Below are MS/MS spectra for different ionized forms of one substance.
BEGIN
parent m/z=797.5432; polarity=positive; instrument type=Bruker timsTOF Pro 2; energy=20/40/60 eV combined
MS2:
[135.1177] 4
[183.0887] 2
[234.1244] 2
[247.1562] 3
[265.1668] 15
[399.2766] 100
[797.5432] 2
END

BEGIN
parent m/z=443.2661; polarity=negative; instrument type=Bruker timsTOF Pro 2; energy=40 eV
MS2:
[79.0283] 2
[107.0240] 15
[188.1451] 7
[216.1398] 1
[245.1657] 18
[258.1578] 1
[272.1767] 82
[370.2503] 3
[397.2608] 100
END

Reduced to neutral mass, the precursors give 398.2680 from 797.5432 as [2M+H]+, 398.2679 from 443.2661 as [M+HCOO]-.
- What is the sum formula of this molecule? C23H34N4O2
- Fragment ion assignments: from the [M+HCOO]- precursor, 397.2608 C23H33N4O2-; 272.1767 C16H22N3O-; 107.0240 C5H3N2O-
- What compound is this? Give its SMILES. CN(C(=O)c1cnn(CC(=O)NC2CCCCC2)c1)C1C2CC3CC(C2)CC1C3
- Give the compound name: N-(adamantan-2-yl)-1-[(cyclohexylcarbamoyl)methyl]-N-methyl-1H-pyrazole-4-carboxamide
